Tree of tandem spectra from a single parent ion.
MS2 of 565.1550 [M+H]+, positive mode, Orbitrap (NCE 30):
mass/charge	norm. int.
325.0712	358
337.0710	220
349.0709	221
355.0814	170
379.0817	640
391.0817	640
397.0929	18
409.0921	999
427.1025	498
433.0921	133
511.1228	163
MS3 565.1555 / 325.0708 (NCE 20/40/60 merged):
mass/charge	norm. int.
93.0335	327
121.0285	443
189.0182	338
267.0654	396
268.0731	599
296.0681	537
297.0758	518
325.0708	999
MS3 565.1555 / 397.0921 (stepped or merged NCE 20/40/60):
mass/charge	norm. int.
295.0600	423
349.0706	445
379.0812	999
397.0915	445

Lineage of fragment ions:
C26H29O14+, minus C8H16O8 gives C18H13O6+
C26H29O14+, minus C5H12O6 gives C21H17O8+
FORMULA	C26H28O14
CLASS	Phenylpropanoids and polyketides > Flavonoids > Flavonoid glycosides
NAME	Schaftoside
SMILES	O=c1cc(-c2ccc(O)cc2)oc2c(C3OCC(O)C(O)C3O)c(O)c(C3OC(CO)C(O)C(O)C3O)c(O)c12
